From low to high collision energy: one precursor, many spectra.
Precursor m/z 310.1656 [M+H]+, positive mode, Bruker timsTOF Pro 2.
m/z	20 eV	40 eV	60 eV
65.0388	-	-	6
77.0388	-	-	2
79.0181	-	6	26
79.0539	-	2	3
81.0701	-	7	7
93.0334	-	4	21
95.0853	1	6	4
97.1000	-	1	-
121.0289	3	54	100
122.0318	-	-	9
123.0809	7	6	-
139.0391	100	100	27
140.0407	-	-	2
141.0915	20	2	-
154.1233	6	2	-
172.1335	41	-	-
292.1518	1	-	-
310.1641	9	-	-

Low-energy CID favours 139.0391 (C7H7O3+), whereas high-energy CID favours 121.0289 (C7H5O2+).
FRAGMENTS: 172.1335 C9H18NO2+, 141.0915 C8H13O2+, 139.0391 C7H7O3+, 121.0289 C7H5O2+, 93.0334 C6H5O+, 79.0181 C5H3O+
FORMULA: C16H23NO5
SMILES: Cc1oc(CN(C)C(=O)CCC2CCC(C)O2)cc1C(=O)O
